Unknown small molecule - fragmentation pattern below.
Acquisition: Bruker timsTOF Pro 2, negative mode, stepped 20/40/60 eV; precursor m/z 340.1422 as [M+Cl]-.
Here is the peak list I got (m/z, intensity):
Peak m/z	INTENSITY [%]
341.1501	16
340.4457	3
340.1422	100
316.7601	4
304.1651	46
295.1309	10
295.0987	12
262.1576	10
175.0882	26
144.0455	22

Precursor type [M+Cl]-; M(neutral) = 340.1422 - 34.9694 = 305.1728 Da.
My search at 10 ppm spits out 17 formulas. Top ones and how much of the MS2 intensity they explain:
C10H24N7O2P -0.4 ppm, 86%
C14H25F2N3S -3.0 ppm, 86%
C16H23N3O3 -3.7 ppm, 86%
C13H24FN3O4 -7.5 ppm, 86%
Result: C16H23N3O3 (-3.7 ppm, RDBE 7). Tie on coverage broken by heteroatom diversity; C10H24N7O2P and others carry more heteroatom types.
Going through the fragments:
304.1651 C16H22N3O3-, loss of hydrogen chloride (ClH)
175.0882 C10H11N2O-, loss of C6H12ClNO2
144.0455 C9H6NO-, loss of C7H17ClN2O2
Substructure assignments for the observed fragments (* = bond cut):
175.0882 *CC(NC(=O)CN*)c1ccccc1
The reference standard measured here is 2-acetamido-N-[2-(morpholin-4-yl)-1-phenylethyl]acetamide, C16H23N3O3, N(CC(=O)NC(CN1CCOCC1)c1ccccc1)C(C)=O.
